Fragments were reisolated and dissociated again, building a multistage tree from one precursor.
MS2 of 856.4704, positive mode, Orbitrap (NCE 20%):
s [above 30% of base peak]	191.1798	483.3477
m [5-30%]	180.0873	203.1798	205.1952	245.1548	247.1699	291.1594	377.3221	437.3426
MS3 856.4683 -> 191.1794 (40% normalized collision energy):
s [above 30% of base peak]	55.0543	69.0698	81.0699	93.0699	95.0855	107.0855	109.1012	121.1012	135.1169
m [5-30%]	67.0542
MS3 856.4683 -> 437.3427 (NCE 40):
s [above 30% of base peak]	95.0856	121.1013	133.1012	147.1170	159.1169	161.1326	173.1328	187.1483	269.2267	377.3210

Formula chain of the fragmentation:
C43H70NO16+ -(C29H47NO16)-> C14H23+
C43H70NO16+ -(C13H25NO14)-> C30H45O2+
1. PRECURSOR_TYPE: [M+NH4]+
2. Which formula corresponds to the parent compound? C43H66O16
3. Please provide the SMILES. COC(=O)C1(C)CCC2(C(=O)OC3OC(CO)C(O)C(O)C3O)CCC3(C)C(=CCC4C5(C)CCC(OC6OC(C(=O)O)C(O)C(O)C6O)C(C)(C)C5CCC43C)C2C1
4. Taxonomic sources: Talinum fruticosum, Chenopodium quinoa
